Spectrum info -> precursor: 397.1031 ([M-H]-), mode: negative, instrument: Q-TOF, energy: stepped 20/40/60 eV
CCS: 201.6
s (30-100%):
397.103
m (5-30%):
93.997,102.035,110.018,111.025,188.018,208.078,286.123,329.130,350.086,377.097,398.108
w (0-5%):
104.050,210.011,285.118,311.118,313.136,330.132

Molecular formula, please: C21H19FN2O3S
Structure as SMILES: c1(C(NC(=O)c2ccc(F)c(S(=O)(=O)NC)c2)c2ccccc2)ccccc1
Which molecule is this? N-(diphenylmethyl)-4-fluoro-3-(methylsulfamoyl)benzamide
